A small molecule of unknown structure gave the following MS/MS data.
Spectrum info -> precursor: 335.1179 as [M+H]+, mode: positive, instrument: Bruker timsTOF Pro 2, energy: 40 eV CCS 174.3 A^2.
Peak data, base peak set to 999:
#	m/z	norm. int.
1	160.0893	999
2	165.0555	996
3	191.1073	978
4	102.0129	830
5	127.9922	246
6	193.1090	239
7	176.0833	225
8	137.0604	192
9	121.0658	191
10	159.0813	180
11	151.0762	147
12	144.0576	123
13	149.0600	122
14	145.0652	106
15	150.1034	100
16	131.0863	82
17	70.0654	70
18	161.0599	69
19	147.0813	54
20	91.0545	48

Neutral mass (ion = [M+H]+): 335.1179 - 1.0073 = 334.1106 Da.
77 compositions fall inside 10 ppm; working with C15H18N4O3S (+2.0 ppm; RDBE 9).
The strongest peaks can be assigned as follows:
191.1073 C12H15O2+, loss of C3H4N4OS
137.0604 C8H9O2+, loss of C7H10N4OS
127.9922 C3H2N3OS+, loss of C12H17NO2
121.0658 C8H9O+, loss of C7H10N4O2S
102.0129 C2H4N3S+, loss of C13H15NO3
For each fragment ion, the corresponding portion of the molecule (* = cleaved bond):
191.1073 *CCCC(*)c1ccc(OC)c(OC)c1
137.0604 *c1ccc(OC)c(OC)c1
127.9922 *C(=O)Nc1nncs1
102.0129 *Nc1nncs1
It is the C15H18N4O3S compound drawn as c1cc(C2CCCN2C(=O)Nc2nncs2)cc(OC)c1OC.
